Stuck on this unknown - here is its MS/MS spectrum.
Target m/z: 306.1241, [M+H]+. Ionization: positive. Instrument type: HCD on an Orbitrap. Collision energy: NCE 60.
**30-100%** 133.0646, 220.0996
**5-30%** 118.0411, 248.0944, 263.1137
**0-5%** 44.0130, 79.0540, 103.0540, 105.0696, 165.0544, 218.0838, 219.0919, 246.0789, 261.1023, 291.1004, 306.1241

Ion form [M+H]+; neutral M computed as 306.1241 - 1.0073 = 305.1168.
Of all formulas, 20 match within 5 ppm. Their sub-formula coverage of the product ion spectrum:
C9H17FN7O2P +0.9 ppm, 89%
C18H15N3O2 +1.3 ppm, 89%
C8H13F2N9O2 +2.6 ppm, 89%
C10H19N5O4S +3.4 ppm, 91%
Coverage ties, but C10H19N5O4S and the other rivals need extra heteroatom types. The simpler C18H15N3O2 is right (+1.3 ppm; RDBE 13).
Top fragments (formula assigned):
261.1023 C17H13N2O+, loss of formamide (or NH3 + CO) (CH3NO)
248.0944 C16H12N2O+, loss of C2H4NO
246.0789 C16H10N2O+, loss of C2H6NO
220.0996 C15H12N2+, loss of C3H4NO2
219.0919 C15H11N2+, loss of C3H5NO2
79.0540 C6H7+, loss of C12H9N3O2
44.0130 CH2NO+, loss of C17H14N2O
Conclusion: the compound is COc1ccc(-c2ccnc(-c3ccc(C(N)=O)cc3)n2)cc1, formula C18H15N3O2.
